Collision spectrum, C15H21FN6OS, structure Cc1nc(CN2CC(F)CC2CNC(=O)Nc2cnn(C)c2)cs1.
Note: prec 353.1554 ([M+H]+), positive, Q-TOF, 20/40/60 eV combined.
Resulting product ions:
DOMINANT (> 30 %)	112.022; 213.086; 230.113; 256.092; 353.156
INTERMEDIATE (5–30 %)	70.996; 124.051
MINOR (≤ 5 %)	193.080; 235.066
